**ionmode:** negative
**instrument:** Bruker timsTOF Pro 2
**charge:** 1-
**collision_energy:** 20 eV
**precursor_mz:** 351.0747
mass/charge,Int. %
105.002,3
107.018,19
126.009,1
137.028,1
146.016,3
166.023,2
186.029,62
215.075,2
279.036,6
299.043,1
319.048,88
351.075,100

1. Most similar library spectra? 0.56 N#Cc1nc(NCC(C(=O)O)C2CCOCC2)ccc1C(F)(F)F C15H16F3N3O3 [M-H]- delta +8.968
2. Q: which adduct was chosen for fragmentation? [M-H]-
3. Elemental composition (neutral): C12H15F3N4O3S
4. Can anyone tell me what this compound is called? 2-methoxy-N-{[6-(trifluoromethyl)-[1,2,4]triazolo[4,3-a]pyridin-3-yl]methyl}propane-1-sulfonamide
5. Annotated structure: COC(C)CS(=O)(=O)NCc1nnc2ccc(C(F)(F)F)cn12
